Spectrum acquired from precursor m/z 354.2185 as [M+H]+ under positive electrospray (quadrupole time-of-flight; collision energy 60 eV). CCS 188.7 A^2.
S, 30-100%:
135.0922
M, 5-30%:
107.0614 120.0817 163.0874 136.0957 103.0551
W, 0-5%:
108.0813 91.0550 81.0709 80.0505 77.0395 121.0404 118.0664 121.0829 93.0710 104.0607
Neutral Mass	353.2103
Formula	C21H27N3O2
Diagnostic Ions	91.0550 = benzyl/tropylium
Smiles	CC1(C)COC(c2ccccc2)CN1C(=O)Cc1n[nH]c2c1CCCC2
